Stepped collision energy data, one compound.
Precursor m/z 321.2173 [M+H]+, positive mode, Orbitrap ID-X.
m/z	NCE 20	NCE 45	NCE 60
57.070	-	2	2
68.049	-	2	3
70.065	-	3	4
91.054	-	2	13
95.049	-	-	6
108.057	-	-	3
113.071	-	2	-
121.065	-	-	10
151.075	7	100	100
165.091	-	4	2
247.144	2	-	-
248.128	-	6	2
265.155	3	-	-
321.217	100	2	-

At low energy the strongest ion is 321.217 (C18H29N2O3+), but at high energy 151.075 (C9H11O2+) outgrows it.
Fragments	151.075 C9H11O2+, 121.065 C8H9O+, 91.054 C7H7+
Formula	C18H28N2O3
Smiles	COc1cc(CN2CCC(C(=O)NC(C)(C)C)C2)cc(OC)c1
Name	N-tert-butyl-1-[(3,5-dimethoxyphenyl)methyl]pyrrolidine-3-carboxamide
